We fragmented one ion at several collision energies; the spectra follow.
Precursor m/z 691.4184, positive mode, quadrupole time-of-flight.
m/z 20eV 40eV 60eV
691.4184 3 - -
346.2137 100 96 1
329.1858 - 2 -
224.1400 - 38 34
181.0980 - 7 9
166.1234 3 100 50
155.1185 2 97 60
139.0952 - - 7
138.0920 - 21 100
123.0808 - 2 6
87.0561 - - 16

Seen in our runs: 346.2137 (C19H28N3O3+) tops the low-energy scan, 138.0920 (C8H12NO+) tops the high-energy scan.
Identify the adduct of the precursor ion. [2M+H]+. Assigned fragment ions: 346.2137 C19H28N3O3+; 224.1400 C11H18N3O2+; 166.1234 C10H16NO+; 155.1185 C8H15N2O+; 138.0920 C8H12NO+; 87.0561 C3H7N2O+. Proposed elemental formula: C19H27N3O3. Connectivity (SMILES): Cc1cc(C)cc(OCCNC(=O)NC2CCC(=O)NC23CCC3)c1.
